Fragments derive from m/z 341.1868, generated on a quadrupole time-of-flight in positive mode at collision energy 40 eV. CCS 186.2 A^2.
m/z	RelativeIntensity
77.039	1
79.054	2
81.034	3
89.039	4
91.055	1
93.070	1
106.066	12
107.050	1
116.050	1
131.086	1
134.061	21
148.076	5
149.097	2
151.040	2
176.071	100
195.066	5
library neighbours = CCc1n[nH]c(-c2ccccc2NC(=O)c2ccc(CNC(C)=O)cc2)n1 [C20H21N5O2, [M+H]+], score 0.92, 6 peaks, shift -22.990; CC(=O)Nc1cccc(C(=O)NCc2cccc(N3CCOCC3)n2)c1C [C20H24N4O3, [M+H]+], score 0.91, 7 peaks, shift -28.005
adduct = [M+H]+
formula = C20H24N2O3
smiles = CC(=O)NCc1ccc(C(=O)N2CCC(C)CC2c2ccco2)cc1
